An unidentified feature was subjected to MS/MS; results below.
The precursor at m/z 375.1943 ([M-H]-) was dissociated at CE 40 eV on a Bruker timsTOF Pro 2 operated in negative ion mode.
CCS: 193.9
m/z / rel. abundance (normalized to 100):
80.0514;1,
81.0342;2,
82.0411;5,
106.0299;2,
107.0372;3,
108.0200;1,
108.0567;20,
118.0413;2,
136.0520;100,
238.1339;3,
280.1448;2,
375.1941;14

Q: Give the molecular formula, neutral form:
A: C21H24N6O
Q: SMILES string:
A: O=C(CCCc1c[nH]nn1)N1CCC(c2nccc(-c3ccccc3)n2)CC1
